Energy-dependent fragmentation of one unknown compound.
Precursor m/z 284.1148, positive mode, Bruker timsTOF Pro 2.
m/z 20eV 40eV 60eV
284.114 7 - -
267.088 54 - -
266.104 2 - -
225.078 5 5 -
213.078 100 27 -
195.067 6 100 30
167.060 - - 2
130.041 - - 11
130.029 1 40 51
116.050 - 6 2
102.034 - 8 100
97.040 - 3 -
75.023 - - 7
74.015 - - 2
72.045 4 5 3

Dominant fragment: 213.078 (C11H9N4O+) at low energy, 102.034 (C7H4N+) at high energy.
Adduct: [M+H]+
Fragments: 267.088 C14H11N4O2+, 213.078 C11H9N4O+, 195.067 C11H7N4+, 130.029 C8H4NO+, 102.034 C7H4N+
Formula: C14H13N5O2
Smiles: N#Cc1ccc(C(=O)Nc2ccn(CCC(N)=O)n2)cc1
